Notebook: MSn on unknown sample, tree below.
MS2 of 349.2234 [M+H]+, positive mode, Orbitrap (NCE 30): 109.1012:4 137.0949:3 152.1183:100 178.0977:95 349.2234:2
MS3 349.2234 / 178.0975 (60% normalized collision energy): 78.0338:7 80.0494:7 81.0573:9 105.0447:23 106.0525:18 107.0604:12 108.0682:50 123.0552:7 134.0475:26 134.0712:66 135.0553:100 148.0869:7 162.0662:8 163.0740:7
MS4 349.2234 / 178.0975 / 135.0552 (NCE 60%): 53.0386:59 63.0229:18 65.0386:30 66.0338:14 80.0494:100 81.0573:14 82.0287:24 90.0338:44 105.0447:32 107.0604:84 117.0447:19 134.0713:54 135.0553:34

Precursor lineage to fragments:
C18H29N4O3+, minus C9H17NO2 gives C9H12N3O+, minus C2H5N gives C7H7N2O+
- Which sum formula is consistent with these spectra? C18H28N4O3
- Propose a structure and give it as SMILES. O=C(Nc1ccc(C)nc1N(C)C)NC(C)C1CC(C(=O)O)C1(C)C
